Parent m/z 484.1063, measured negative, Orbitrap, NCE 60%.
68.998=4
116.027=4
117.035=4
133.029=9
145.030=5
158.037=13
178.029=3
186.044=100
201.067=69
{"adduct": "[M+Cl]-", "formula": "C22H19F4N3O3", "fragments": "201.067 C11H9N2O2-, 178.029 C7H4F4N-", "groups": "amide, methoxy, benzene ring, trifluoromethyl, aryl fluoride", "smiles": "c1(-c2ccc(=O)n(CCCC(=O)Nc3ccc(F)c(C(F)(F)F)c3)n2)ccc(OC)cc1"}
